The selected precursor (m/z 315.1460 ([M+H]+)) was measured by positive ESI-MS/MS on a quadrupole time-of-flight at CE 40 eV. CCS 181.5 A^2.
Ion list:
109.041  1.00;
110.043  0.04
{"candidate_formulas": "C11H21F3N4OS (-0.3 ppm), C16H18N4O3 (+2.7 ppm), C10H19N8O2P (+5.9 ppm), C11H18F4N4O2 (+6.8 ppm); 40 CHNOPSFCl formulas within 10 ppm", "formula": "C16H18N4O3", "smiles": "CCCOc1ccc(-c2noc(-c3cc(C)[nH]n3)n2)cc1OC"}
